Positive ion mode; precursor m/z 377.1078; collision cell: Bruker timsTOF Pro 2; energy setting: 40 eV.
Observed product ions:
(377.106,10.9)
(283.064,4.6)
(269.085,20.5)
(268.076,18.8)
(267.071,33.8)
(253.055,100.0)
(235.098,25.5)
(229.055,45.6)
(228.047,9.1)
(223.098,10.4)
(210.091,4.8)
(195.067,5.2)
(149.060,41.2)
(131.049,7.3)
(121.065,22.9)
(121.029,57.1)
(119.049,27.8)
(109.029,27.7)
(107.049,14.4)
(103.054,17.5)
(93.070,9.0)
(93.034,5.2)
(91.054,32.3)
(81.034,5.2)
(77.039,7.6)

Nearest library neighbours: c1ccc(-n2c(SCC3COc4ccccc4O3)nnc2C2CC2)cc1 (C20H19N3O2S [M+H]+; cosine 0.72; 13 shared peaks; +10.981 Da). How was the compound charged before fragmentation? [M+H]+. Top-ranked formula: C20H16N4O2S. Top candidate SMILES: c1ccc(-n2ncc3c(SCC4COc5ccccc5O4)ncnc32)cc1.
